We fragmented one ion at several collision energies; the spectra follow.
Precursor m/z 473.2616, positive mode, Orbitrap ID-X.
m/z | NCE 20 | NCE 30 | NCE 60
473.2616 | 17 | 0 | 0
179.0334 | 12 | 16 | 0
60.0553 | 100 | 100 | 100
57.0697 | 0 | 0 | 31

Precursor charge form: [M+H]+. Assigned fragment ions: 60.0553 CH6N3+, 57.0697 C4H9+. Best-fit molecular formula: C21H36N4O8. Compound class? Fatty acid esters. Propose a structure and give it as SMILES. CCCCCCCC(=O)OCC(O)C(OC)C1OC(C(=O)O)=CC(N=C(N)N)C1NC(C)=O. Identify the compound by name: Laninamivir octanoate.
